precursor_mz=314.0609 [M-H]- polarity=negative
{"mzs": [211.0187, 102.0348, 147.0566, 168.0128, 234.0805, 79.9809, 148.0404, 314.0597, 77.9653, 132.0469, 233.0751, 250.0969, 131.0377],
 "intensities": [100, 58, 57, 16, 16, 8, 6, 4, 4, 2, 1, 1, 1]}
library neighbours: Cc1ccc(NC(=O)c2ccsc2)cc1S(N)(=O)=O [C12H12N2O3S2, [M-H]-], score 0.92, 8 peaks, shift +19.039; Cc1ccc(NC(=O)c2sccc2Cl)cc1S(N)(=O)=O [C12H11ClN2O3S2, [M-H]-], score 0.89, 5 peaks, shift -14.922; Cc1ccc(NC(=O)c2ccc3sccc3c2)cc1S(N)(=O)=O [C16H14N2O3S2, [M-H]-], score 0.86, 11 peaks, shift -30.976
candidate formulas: C13H7F2N7O (+0.5 ppm), C15H13N3O3S (+1.3 ppm), C14H18ClNO3S (-4.5 ppm), C9H14N7O2PS (+4.6 ppm), C9H13ClF3N5O2 (-8.9 ppm); 62 CHNOPSFCl formulas within 10 ppm
formula: C15H13N3O3S
smiles: Cc1ccc(NC(=O)c2cccc(C#N)c2)cc1S(N)(=O)=O
instrument: Bruker timsTOF Pro 2
collision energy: 40 eV
ccs: 174.1
